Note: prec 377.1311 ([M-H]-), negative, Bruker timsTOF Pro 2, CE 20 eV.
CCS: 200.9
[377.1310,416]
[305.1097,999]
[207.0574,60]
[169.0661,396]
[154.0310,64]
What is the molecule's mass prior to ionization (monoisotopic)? 378.1380
Candidate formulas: C11H24F2N4O6S (-0.2 ppm), C22H19FN2O3 (+1.1 ppm), C13H29F2N2O2PS2 (+2.0 ppm), C16H24ClFN2O5 (+6.9 ppm), C17H17F3N6O (-8.5 ppm); 129 CHNOPSFCl formulas within 10 ppm
Formula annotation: C22H19FN2O3
What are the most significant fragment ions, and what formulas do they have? 207.0574 C10H8FN2O2-, 169.0661 C12H9O-
rdbe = 14
Which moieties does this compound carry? amide, benzene ring, aryl fluoride
What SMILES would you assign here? CC(Oc1ccc(-c2ccccc2)cc1)C(=O)Nc1ccc(F)c(C(N)=O)c1
